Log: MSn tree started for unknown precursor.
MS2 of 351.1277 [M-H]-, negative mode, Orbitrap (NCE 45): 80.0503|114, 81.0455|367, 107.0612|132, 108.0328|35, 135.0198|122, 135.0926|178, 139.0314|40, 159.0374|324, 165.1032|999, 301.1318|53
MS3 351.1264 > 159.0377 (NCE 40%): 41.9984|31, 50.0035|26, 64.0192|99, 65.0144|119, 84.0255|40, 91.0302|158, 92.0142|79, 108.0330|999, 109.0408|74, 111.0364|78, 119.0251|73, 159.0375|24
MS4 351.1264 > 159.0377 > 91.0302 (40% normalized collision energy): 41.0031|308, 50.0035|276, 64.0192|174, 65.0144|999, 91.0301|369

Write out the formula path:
C16H17F2N4O3- -(C10H12N2O2)-> C6H5F2N2O- -(CH2F2O)-> C5H3N2-
{"formula": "C16H18F2N4O3", "smiles": "c1(C(=O)Nc2ccc(OC(F)F)nc2)cnn(C2CCOCC2)c1C"}
